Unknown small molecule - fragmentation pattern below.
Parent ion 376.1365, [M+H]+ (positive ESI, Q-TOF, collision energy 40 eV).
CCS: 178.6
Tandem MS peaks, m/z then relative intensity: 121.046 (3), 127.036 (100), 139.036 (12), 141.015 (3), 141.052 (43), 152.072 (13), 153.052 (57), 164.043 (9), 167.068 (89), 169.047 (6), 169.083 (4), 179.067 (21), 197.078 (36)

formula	C20H19F2NO4
smiles	c1(F)ccc(C2(C(=O)Nc3cccc4c3OCCO4)CCOCC2)c(F)c1
name	4-(2,4-difluorophenyl)-N-(2,3-dihydro-1,4-benzodioxin-5-yl)oxane-4-carboxamide
